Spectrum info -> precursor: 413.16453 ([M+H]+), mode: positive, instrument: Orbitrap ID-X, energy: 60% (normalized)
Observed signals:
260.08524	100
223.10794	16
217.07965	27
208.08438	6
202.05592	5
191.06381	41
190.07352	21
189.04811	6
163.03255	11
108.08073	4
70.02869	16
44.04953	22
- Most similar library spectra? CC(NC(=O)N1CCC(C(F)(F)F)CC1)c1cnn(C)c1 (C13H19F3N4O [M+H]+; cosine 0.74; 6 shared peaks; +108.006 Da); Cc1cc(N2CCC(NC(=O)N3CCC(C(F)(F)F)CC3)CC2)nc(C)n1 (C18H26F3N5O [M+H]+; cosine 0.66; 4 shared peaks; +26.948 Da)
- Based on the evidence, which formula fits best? C21H24N4O3S
- Write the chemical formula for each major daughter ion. 260.08524 C13H14N3OS+; 217.07965 C12H13N2S+; 191.06381 C10H11N2S+; 190.07352 C10H10N2O2+; 44.04953 C2H6N+
- Suggested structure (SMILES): C(Cn1nc(-c2ccsc2)cc1C1CC1)NC(=O)Nc1cccc(OC)c1OC
